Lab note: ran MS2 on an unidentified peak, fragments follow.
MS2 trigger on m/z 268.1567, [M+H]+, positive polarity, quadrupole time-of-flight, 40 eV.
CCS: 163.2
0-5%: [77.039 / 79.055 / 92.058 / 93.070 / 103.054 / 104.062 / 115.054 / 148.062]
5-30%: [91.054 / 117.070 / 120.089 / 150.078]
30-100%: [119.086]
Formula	C15H17N5
Smiles	Cc1ccc(C)c(CN(C)c2ncnc3[nH]ncc23)c1
Name	N-[(2,5-dimethylphenyl)methyl]-N-methyl-1H-pyrazolo[3,4-d]pyrimidin-4-amine
